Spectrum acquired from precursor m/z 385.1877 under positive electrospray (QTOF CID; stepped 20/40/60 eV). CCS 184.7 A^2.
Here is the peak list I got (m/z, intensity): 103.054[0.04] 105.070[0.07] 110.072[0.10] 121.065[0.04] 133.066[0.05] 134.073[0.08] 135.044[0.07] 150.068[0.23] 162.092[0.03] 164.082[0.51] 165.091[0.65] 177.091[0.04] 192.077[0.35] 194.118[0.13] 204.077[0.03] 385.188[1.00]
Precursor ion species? [M+H]+
Computed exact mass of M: 384.1798
Neutral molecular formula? C20H24N4O4
Which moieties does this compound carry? amide, lactam, methoxy, benzene ring, pyridine
Compound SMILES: COc1ccc(CCN2CC(C(=O)Nc3ccc(N)nc3)CC2=O)cc1OC
